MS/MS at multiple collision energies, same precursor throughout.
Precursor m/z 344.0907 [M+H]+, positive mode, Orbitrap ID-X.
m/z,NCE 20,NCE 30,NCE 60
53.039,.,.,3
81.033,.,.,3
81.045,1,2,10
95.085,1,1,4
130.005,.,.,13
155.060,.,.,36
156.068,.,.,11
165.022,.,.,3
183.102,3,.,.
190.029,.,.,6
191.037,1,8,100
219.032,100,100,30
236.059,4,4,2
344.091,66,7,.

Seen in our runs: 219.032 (C11H8ClN2O+) tops the low-energy scan, 191.037 (C10H8ClN2+) tops the high-energy scan.
Q: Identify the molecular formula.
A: C16H14ClN5O2
Q: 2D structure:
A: O=C(Cn1cccn1)N1CCc2nc3ccc(Cl)cn3c(=O)c2C1
